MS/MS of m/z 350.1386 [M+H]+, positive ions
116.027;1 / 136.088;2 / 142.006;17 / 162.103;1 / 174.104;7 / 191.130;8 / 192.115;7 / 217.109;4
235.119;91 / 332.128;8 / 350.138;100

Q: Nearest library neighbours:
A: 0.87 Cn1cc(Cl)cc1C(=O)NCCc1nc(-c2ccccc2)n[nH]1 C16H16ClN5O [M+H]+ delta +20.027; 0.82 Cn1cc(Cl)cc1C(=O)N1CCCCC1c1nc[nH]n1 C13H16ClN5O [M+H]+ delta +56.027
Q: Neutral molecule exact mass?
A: 349.1306
Q: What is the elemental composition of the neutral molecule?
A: C16H20ClN5O2
Q: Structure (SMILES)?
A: Cn1cc(Cl)cc1C(=O)NCC1CCC(c2nc(C3CC3)n[nH]2)O1
Q: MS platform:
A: Bruker timsTOF Pro 2
Q: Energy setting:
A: 20 eV
Q: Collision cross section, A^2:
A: 183.5
